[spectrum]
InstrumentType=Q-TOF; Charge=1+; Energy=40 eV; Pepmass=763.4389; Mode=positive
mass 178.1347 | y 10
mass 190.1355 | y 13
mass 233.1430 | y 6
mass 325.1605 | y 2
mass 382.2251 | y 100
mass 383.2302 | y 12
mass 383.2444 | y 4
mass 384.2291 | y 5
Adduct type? [2M+H]+
Best-fit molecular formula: C21H27N5O2
Resolved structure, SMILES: CN1CCN(c2ccc(CNC(=O)NC3c4ccccc4CC3O)cn2)CC1
